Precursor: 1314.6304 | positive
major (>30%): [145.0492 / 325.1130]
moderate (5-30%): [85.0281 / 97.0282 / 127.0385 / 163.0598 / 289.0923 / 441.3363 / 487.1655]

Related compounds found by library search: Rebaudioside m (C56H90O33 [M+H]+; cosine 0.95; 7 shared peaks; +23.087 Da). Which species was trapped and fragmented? [M+NH4]+. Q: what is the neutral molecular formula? C60H96O30. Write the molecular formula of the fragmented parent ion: C60H100NO30+. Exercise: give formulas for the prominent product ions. 325.1130 C12H21O10+, 289.0923 C12H17O8+, 163.0598 C6H11O5+, 145.0492 C6H9O4+, 127.0385 C6H7O3+, 97.0282 C5H5O2+, 85.0281 C4H5O2+. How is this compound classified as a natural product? Terpenoids > Triterpenoids. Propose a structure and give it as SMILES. CC1(C)CCC2(C(=O)OC3OC(COC4OC(CO)C(O)C(O)C4OC4OC(CO)C(O)C(O)C4O)C(O)C(OC4OC(CO)C(O)C(O)C4O)C3O)CCC3(C)C(=CCC4C5(C)CCC(O)C(C)(C(=O)OC6OC(CO)C(O)C(O)C6O)C5CCC43C)C2C1. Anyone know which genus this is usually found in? Gypsophila. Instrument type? Orbitrap ID-X. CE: NCE 15/20/60 merged.
